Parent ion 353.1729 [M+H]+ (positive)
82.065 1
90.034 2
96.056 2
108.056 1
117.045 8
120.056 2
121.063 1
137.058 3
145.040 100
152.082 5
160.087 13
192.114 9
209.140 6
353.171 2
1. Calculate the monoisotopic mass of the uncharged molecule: 352.1648
2. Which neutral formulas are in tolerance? C15H26F6S (-0.9 ppm), C18H20N6O2 (+2.4 ppm), C14H28N2O6S (-3.4 ppm), C15H24ClF3N4 (+4.2 ppm); 57 CHNOPSFCl formulas within 10 ppm
3. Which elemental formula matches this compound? C18H20N6O2
4. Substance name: N-{[(2R,4R)-4-methoxy-1-(pyrimidin-4-yl)pyrrolidin-2-yl]methyl}-1H-indazole-5-carboxamide
5. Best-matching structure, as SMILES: COC1CC(CNC(=O)c2ccc3[nH]ncc3c2)N(c2ccncn2)C1
6. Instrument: Bruker timsTOF Pro 2
7. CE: 40 eV
8. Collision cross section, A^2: 191.5
